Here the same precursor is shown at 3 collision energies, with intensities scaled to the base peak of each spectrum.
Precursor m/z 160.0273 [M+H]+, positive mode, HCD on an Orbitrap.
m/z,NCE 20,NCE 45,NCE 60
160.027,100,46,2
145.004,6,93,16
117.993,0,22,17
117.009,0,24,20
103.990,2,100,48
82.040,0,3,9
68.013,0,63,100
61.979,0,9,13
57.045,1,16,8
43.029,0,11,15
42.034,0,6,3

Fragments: 145.004 C4H4ClN3O+, 117.009 C3H4ClN3+
Formula: C5H6ClN3O
Smiles: COc1cc(Cl)nnc1N
